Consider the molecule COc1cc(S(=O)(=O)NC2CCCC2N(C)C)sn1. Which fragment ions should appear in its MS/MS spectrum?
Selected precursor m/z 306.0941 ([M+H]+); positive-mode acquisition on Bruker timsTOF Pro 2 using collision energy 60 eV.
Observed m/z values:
strong (>30%): 83.991 98.978
medium (5-30%): 70.984 82.066 84.082 110.098 112.113 114.002
Ion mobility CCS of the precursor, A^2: 167.0
